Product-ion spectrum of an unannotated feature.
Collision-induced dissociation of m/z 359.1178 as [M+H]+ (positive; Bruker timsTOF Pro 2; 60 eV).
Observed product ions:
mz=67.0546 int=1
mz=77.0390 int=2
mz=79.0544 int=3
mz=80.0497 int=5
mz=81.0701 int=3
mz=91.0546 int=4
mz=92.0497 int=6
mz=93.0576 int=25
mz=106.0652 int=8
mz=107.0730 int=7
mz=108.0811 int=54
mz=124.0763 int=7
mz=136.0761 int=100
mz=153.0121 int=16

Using [M+H]+, the arithmetic 359.1178 - 1.0073 gives 358.1105 Da for M.
Filtering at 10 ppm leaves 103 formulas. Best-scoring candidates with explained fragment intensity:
C10H18N10OS2 -0.3 ppm, 100%
C15H12F2N8O +0.9 ppm, 100%
C17H16ClFN6 -1.1 ppm, 100%
C17H18N4O3S +1.6 ppm, 100%
C18H11FN8 +4.1 ppm, 100%
Tie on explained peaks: C17H18N4O3S vs C18H11FN8. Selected C17H18N4O3S at +1.6 ppm, RDBE 11.
Candidate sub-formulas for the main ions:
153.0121 C6H5N2OS+, loss of C11H14N2O2
136.0761 C8H10NO+, loss of C9H9N3O2S
124.0763 C7H10NO+, loss of C10H9N3O2S
108.0811 C7H10N+, loss of C10H9N3O3S
107.0730 C7H9N+, loss of C10H10N3O3S
106.0652 C7H8N+, loss of C10H11N3O3S
93.0576 C6H7N+, loss of C11H12N3O3S
Output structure Cc1cc(C)c(CNC(=O)CCn2cnc3sccc3c2=O)c(=O)[nH]1, formula C17H18N4O3S.
